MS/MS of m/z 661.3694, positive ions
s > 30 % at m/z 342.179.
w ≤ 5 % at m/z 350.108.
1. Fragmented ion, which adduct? [2M+Na]+
2. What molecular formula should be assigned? C17H25N3O3
3. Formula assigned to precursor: C34H50N6NaO6+
4. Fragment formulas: 342.179 C17H25N3NaO3+
5. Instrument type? Bruker timsTOF Pro 2
6. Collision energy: 20 eV
7. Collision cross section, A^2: 248.4
